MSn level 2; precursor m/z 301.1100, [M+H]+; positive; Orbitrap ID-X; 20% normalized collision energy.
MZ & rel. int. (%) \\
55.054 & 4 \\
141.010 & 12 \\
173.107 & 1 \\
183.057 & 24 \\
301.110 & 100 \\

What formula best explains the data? C17H17ClN2O. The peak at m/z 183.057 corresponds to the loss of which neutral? C7H6N2. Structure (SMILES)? Clc1ccc(OCCCCn2cnc3ccccc32)cc1.
